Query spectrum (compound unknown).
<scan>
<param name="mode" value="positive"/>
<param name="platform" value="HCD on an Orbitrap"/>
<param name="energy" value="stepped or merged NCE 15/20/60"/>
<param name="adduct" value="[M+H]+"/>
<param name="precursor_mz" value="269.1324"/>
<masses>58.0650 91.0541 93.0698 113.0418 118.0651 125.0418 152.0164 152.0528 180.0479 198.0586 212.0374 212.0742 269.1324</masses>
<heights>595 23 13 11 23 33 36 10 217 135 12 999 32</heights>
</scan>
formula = C13H20N2O2S
groups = ester; methoxy; secondary amine; aniline nitrogen; thiophene
smiles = COC(=O)c1c(N)sc2c1CC(C)(C)NC2(C)C
